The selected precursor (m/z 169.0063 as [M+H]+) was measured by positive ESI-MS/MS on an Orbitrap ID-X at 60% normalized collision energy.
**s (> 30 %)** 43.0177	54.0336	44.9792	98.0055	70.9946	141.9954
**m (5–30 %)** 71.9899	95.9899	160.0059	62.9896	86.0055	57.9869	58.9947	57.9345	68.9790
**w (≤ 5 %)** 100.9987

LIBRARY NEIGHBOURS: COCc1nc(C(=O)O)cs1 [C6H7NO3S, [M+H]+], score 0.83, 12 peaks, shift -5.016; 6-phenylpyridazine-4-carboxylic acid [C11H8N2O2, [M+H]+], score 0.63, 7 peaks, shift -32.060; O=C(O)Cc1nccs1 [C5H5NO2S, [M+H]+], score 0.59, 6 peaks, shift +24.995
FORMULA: C6H4N2O2S
RDBE: 6
GROUPS: carboxylic acid, imidazole, thiazole
SMILES: c1(C(=O)O)csc2cncn12
